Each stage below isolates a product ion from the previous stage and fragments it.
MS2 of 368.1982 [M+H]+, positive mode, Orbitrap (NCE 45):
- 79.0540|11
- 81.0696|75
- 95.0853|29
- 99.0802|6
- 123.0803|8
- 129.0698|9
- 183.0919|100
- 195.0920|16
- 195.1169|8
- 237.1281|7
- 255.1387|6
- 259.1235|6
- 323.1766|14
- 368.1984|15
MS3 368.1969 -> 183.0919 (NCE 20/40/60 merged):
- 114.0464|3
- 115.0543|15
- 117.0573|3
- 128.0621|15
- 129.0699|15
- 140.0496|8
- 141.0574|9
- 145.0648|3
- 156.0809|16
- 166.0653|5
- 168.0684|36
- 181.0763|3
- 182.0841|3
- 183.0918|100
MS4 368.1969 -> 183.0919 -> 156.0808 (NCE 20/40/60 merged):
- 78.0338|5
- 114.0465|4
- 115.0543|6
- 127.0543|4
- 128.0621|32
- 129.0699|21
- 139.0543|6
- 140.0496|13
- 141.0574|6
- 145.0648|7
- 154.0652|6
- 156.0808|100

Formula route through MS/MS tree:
C21H26N3O3+ -(C9H15NO3)-> C12H11N2+ -(CHN)-> C11H10N+
{"formula": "C21H25N3O3", "class": "Organoheterocyclic compounds > Diazines > Pyrazines", "smiles": "Cc1nc(C)c(-c2ccc(C3CCC(CC(=O)O)CC3)cc2)nc1C(N)=O"}
